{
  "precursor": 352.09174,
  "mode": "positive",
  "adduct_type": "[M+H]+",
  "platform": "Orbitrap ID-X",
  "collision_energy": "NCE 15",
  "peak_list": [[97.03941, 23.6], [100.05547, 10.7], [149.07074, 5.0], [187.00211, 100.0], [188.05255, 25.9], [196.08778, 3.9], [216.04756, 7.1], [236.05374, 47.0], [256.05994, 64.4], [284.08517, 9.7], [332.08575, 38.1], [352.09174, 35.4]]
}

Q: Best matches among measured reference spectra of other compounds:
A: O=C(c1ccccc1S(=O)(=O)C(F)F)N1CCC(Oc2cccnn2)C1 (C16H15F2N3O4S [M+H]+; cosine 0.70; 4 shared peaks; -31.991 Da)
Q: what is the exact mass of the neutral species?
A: 351.0853
Q: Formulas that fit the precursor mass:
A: C8H19F2N5O4S2 (-0.5 ppm), C13H13F4N3O4 (+0.7 ppm), C16H15F2N3O2S (-2.4 ppm), C11H24ClFNO4PS (+2.4 ppm); 52 CHNOPSFCl formulas within 5 ppm
Q: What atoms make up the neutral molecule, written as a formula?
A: C16H15F2N3O2S
Q: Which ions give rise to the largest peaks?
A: 256.05994 C12H12F2NOS+, 236.05374 C12H11FNOS+, 187.00211 C8H5F2OS+
Q: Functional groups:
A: amide, thioether, benzene ring, pyrrolidine, pyrimidine
Q: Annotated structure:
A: O=C(c1ccccc1SC(F)F)N1CCC(Oc2ccncn2)C1
